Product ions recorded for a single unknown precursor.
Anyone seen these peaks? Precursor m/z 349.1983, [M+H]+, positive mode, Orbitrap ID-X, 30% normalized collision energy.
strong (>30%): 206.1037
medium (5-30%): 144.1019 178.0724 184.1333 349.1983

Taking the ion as [M+H]+, the neutral mass is 349.1983 - 1.0073 = 348.1910 Da.
We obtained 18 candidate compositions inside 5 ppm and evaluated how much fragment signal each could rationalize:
C16H24N6O3 +0.1 ppm, 100%
C16H32N2O2S2 +1.4 ppm, 100%
C12H28F3N4O2P +2.4 ppm, 94%
Equal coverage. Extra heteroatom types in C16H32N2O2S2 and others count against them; C16H24N6O3 stands (+0.1 ppm, RDBE 8).
Top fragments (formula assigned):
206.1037 C9H12N5O+, loss of C7H13NO2
184.1333 C10H18NO2+, loss of C6H7N5O
178.0724 C7H8N5O+, loss of C9H17NO2
144.1019 C7H14NO2+, loss of C9H11N5O
Best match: COC(=O)C1CCN(CCCNc2nc3c(cnn3C)c(=O)[nH]2)CC1 [C16H24N6O3]
